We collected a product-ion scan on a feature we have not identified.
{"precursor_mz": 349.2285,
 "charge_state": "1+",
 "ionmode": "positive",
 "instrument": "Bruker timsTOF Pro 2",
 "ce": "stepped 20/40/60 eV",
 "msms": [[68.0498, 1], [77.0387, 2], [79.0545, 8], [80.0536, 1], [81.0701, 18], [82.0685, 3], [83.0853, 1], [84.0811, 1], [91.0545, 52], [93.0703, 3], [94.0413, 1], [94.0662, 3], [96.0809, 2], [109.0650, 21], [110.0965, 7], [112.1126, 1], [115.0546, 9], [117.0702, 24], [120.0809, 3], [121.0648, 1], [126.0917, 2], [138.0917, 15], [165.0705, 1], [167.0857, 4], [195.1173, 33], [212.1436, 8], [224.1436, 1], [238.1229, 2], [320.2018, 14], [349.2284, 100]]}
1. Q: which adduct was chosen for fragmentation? [M+H]+
2. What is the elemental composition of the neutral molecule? C23H28N2O
3. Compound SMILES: c1(C(c2ccccc2)C(C)NC(=O)C2CC23CCNCC3)ccccc1
